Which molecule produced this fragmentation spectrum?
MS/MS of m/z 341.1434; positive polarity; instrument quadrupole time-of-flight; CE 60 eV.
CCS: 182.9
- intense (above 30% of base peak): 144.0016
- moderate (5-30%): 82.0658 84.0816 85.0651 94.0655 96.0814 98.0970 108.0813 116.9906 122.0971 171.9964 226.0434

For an [M+H]+ ion, the uncharged species has mass 341.1434 - 1.0073 = 340.1361 Da.
Of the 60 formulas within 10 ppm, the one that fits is C17H22ClFN2O2 (+2.2 ppm, RDBE 7).
Candidate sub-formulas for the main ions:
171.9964 C7H4ClFNO+, loss of C10H19NO
144.0016 C6H4ClFN+, loss of C11H19NO2
108.0813 C7H10N+, loss of C10H13ClFNO2
96.0814 C6H10N+, loss of C11H13ClFNO2
94.0655 C6H8N+, loss of C11H15ClFNO2
Substructure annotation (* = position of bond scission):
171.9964 *C(=O)Nc1ccc(F)c(Cl)c1
144.0016 *Nc1ccc(F)c(Cl)c1
96.0814 *CN1CCC(*)CC1
94.0655 *CN1CCC(*)CC1
It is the C17H22ClFN2O2 compound drawn as O=C(Nc1ccc(F)c(Cl)c1)C1CCN(CC2CCCO2)CC1.
